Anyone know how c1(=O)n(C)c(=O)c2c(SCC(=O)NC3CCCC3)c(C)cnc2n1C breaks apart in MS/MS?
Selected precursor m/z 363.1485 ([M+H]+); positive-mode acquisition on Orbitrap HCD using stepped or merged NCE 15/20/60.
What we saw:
m/e	Relative
152.0165	4
154.0322	12
165.0482	6
179.0277	12
193.0433	16
204.0771	15
211.0539	6
236.0491	64
250.0647	100
277.0756	8
278.0597	83
363.1483	92
